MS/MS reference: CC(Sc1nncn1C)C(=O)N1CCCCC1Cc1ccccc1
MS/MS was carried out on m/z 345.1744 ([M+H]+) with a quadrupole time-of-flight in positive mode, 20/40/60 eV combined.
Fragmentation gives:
strong (>30%): 170.039 [C6H8N3OS+] 174.128 [C12H16N+]
medium (5-30%): 91.054 [C7H7+] 131.086 [C10H11+] 142.044 [C5H8N3S+] 202.160 [C14H20N+] 230.155 [C15H20NO+] 345.175 [C18H25N4OS+]
